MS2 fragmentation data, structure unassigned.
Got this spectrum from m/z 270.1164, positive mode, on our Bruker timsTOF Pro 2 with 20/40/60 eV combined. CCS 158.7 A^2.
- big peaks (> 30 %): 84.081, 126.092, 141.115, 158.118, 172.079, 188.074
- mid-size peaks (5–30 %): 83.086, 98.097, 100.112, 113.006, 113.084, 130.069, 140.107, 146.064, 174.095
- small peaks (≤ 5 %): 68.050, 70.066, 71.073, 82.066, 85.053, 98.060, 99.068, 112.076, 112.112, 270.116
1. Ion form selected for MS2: [M+H]+
2. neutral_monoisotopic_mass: 269.1086
3. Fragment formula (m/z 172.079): C8H14NOS+
4. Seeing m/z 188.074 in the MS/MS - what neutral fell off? C5H6O
5. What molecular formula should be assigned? C13H19NO3S
6. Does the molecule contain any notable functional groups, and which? amide; piperidine; furan
7. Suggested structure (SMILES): Cc1occc1S(=O)CC(=O)N1CCC(C)CC1
